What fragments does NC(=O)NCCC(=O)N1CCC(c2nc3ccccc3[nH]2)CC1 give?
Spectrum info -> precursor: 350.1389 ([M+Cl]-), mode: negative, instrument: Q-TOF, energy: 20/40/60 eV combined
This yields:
strong (>30%): 314.1621 200.1207 254.1314
medium (5-30%): 297.1363 271.1597 183.0905 254.1396 255.1304
weak (<5%): 143.0625 131.0612 169.0780
CCS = 180.2
